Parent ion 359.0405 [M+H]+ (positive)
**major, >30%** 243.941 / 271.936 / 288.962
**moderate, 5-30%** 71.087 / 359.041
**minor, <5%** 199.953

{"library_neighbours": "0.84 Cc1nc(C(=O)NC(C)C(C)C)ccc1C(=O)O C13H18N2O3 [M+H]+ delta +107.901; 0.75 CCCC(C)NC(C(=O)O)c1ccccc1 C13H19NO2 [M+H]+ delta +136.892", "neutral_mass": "358.0328", "formula": "C14H16BrFN2O3", "fragments": "288.962 C9H7BrFN2O3+; 271.936 C9H4BrFNO3+; 243.941 C8H4BrFNO2+; 71.087 C5H11+", "smiles": "CC(C)C(C)NC(=O)Cn1c(=O)oc2cc(Br)c(F)cc21", "instrument": "Bruker timsTOF Pro 2", "collision_energy": "20 eV", "ccs": "175.3"}
